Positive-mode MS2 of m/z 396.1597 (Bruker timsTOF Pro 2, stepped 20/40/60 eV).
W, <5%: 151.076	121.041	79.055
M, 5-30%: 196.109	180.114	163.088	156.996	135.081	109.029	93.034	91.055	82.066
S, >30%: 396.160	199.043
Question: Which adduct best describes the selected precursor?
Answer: [M+H]+
Question: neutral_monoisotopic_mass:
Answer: 395.1515
Question: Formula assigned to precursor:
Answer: C18H26N3O5S+
Question: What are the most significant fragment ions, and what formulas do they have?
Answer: 199.043 C9H11O3S+; 196.109 C9H14N3O2+; 180.114 C9H14N3O+; 163.088 C9H11N2O+; 156.996 C6H5O3S+; 135.081 C9H11O+; 109.029 C6H5O2+; 93.034 C6H5O+
Question: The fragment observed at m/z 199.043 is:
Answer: C9H11O3S+
Question: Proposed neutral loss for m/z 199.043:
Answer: C9H15N3O2
Question: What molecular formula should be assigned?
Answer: C18H25N3O5S
Question: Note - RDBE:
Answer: 8
Question: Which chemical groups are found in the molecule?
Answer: imide; sulfonamide; urea; benzene ring; piperidine
Question: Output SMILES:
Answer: c1cc(S(=O)(=O)N2CCC(C3(C)NC(=O)NC3=O)CC2)ccc1OCCC
Question: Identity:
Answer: 5-methyl-5-[1-(4-propoxybenzenesulfonyl)piperidin-4-yl]imidazolidine-2,4-dione
